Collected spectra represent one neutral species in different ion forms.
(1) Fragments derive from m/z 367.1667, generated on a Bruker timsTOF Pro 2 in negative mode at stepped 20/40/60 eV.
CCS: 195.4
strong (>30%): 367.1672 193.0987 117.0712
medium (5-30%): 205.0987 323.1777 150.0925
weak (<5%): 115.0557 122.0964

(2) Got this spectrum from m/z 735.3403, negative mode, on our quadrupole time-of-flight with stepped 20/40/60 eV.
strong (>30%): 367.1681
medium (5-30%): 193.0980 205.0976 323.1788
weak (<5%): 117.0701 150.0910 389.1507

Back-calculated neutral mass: 368.1740 from 367.1667 as [M-H]-; 368.1738 from 735.3403 as [2M-H]-.
Formula: C21H24N2O4
Fragments: from the [M-H]- precursor, 323.1777 C20H23N2O2-, 205.0987 C11H13N2O2-, 193.0987 C10H13N2O2-, 150.0925 C9H12NO-, 117.0712 C9H9-
Smiles: C1C(c2ccccc2)C(C(=O)O)CN1C(=O)c1cc(O)nc(CC(C)C)c1
